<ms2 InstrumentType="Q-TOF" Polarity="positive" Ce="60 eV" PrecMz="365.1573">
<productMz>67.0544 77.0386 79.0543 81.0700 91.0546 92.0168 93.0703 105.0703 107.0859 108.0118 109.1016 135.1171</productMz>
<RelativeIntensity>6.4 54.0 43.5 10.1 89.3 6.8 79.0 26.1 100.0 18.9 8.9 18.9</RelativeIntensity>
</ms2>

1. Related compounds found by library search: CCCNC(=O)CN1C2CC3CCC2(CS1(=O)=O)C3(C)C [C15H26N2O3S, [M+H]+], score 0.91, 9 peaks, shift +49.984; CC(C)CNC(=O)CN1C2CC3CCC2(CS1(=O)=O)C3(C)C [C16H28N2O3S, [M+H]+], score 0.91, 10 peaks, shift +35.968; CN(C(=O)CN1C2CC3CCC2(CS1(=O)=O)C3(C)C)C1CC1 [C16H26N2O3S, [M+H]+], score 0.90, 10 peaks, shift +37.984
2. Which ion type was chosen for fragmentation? [M+H]+
3. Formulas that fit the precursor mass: C23H24O2S (+0.9 ppm), C13H22F2N6O2S (+2.0 ppm), C15H28N2O4S2 (+2.7 ppm), C20H20N4O3 (-9.7 ppm); 85 CHNOPSFCl formulas within 10 ppm
4. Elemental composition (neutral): C15H28N2O4S2
5. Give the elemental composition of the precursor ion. C15H29N2O4S2+
6. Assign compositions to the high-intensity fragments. 107.0859 C8H11+; 93.0703 C7H9+; 91.0546 C7H7+
7. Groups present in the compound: sulfonamide
8. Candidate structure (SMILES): N(C)(C)S(=O)(=O)CCCN1C2CC3CCC2(CS1(=O)=O)C3(C)C
